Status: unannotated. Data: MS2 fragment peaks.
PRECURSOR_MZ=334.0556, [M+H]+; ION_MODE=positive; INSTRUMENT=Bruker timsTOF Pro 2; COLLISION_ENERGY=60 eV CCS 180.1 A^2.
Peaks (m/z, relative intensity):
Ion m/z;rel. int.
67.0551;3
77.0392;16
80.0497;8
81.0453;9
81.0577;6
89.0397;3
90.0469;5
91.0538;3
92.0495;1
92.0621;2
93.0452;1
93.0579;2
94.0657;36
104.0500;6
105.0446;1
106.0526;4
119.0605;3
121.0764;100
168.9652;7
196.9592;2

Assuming [M+H]+, what neutral mass results? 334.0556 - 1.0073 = 333.0483 Da.
The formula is C15H16BrN3O (+1.9 ppm, RDBE 9).
Fragment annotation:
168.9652 C7H6Br+, loss of C8H11N3O
121.0764 C7H9N2+, loss of C8H8BrNO
104.0500 C7H6N+, loss of C8H11BrN2O
94.0657 C6H8N+, loss of C9H9BrN2O
90.0469 C7H6+, loss of C8H11BrN3O
81.0577 C5H7N+, loss of C10H10BrN2O
81.0453 C4H5N2+, loss of C11H12BrNO
80.0497 C5H6N+, loss of C10H11BrN2O
77.0392 C6H5+, loss of C9H12BrN3O; phenyl
Putative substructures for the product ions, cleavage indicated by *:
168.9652 *c1cc(C)cc(Br)c1
121.0764 *C1CCc2cn[nH]c2C1
90.0469 *c1cc(*)cc(C)c1
Confirmed: Cc1cc(Br)cc(C(=O)NC2CCc3cn[nH]c3C2)c1 (C15H16BrN3O).
